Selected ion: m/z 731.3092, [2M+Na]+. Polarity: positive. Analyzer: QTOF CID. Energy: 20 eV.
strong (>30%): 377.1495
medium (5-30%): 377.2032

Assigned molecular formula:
C18H19FN6O
